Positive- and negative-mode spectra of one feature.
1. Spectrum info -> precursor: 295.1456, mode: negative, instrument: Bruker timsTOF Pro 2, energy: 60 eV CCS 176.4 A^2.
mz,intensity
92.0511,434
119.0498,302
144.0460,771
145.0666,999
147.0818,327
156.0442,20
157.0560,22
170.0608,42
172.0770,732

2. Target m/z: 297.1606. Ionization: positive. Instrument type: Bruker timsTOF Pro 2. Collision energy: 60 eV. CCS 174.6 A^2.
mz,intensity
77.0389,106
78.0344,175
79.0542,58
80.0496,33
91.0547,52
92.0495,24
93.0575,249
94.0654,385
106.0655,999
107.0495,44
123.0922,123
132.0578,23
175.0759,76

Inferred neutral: 296.1529 from 295.1456 as [M-H]-, 296.1533 from 297.1606 as [M+H]+
Question: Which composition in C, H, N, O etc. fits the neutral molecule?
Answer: C18H20N2O2
Question: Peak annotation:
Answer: from the [M+H]+ precursor, 123.0922 C7H11N2+, 106.0655 C7H8N+, 94.0654 C6H8N+, 93.0575 C6H7N+, 78.0344 C5H4N+
Question: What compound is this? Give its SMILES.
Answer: O=C(NCCc1cccnc1)c1ccc2c(c1O)CCCC2
